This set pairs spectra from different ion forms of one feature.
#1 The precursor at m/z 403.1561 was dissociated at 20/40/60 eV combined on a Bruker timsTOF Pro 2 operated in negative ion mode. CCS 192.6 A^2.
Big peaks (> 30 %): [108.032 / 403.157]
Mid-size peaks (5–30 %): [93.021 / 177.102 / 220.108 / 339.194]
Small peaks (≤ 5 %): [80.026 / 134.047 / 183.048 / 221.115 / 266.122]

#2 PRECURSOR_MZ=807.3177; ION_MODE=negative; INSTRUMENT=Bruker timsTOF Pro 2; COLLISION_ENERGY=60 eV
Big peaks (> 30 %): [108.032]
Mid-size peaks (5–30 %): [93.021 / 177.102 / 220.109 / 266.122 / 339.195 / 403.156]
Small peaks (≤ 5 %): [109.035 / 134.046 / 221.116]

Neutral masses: 404.1634 from 403.1561 as [M-H]-, 404.1625 from 807.3177 as [2M-H]-.
{"formula": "C18H24N6O3S", "fragments": "from the [M-H]- precursor, 266.122 C14H20NO2S-, 221.115 C9H13N6O-, 134.047 C5H4N5-, 108.032 C3H2N5-", "smiles": "CC(C)CC(NS(=O)(=O)c1ccc(C(C)C)cc1)c1nc(-c2nnc[nH]2)no1", "name": "N-{3-methyl-1-[3-(4H-1,2,4-triazol-3-yl)-1,2,4-oxadiazol-5-yl]butyl}-4-(propan-2-yl)benzene-1-sulfonamide"}
